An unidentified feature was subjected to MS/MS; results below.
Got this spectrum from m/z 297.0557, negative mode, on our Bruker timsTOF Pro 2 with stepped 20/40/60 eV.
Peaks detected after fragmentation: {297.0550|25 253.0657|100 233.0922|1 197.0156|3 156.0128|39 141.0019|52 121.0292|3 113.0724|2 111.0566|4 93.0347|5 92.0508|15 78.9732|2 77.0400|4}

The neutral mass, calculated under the [M-H]- assumption, is 297.0557 + 1.0073 = 298.0630 Da.
For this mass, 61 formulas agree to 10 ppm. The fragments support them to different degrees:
C10H8F2N6O3 +1.3 ppm, 75%
C12H14N2O5S +2.1 ppm, 98%
C10H16F2N2O2S2 +2.9 ppm, 98%
Candidate C12H14N2O5S preferred (+2.1 ppm, RDBE 7); candidates such as C10H16F2N2O2S2 achieve the same coverage only with more heteroatom kinds.
Formulas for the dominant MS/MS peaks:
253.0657 C11H13N2O3S-, loss of carbon dioxide (CO2)
156.0128 C6H6NO2S-, loss of C6H7NO3
141.0019 C6H5O2S-, loss of C6H8N2O3
111.0566 C5H7N2O-, loss of C7H6O4S
93.0347 C6H5O-, loss of C6H8N2O4S
Substructure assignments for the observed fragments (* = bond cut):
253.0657 *c1ccc(S(=O)(=O)NCC(=O)NC2CC2)cc1
156.0128 *NS(=O)(=O)c1ccc(*)cc1
141.0019 *c1ccc(S(*)(=O)=O)cc1
111.0566 *NCC(=O)NC1CC1
ID: O=C(CNS(=O)(=O)c1ccc(C(=O)O)cc1)NC1CC1  FORMULA: C12H14N2O5S
